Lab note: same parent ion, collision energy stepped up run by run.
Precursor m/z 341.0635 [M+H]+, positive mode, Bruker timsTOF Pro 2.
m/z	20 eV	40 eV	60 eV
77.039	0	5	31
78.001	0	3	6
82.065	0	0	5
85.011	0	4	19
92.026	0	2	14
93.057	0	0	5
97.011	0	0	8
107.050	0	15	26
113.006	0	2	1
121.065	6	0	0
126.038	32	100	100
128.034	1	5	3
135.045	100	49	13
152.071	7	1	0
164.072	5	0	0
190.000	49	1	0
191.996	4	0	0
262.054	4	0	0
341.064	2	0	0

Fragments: 190.000 C6H8NO2S2+; 135.045 C8H7O2+; 107.050 C7H7O+; 92.026 C6H4O+; 85.011 C4H5S+; 77.039 C6H5+
Formula: C14H16N2O4S2
Smiles: CNS(=O)(=O)c1ccc(CNC(=O)c2cccc(OC)c2)s1
